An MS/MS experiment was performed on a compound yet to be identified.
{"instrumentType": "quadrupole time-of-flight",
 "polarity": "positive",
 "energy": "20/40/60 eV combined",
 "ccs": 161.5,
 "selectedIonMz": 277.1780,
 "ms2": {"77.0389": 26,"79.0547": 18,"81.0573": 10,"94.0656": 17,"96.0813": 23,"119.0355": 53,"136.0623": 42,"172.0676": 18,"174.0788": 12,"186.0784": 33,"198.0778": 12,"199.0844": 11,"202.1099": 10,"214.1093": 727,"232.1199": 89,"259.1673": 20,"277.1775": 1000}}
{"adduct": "[M+H]+", "neutral_mass": "276.1699", "precursor_ion": "C13H21N6O+", "fragments": "232.1199 C11H14N5O+, 214.1093 C11H12N5+, 186.0784 C9H8N5+, 136.0623 C5H6N5+, 119.0355 C5H3N4+", "neutral_losses": "C2H7N (dimethylamine or ethylamine) to 232.1199", "formula": "C13H20N6O", "rdbe": "7", "groups": "alcohol; tertiary amine; aniline nitrogen; piperidine; pyrazole; pyrimidine", "smiles": "CN(C)CC1(O)CCCN(c2ncnc3[nH]ncc23)C1"}
